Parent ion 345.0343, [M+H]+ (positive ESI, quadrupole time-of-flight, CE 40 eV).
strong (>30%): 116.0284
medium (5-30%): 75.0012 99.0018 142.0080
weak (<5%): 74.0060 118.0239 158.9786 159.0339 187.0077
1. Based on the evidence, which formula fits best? C13H14Cl2N4OS
2. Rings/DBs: 8
3. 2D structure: Cc1nnc(NC(=O)NC(C)(C)c2ccc(Cl)c(Cl)c2)s1
4. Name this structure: 1-[2-(3,4-dichlorophenyl)propan-2-yl]-3-(5-methyl-1,3,4-thiadiazol-2-yl)urea
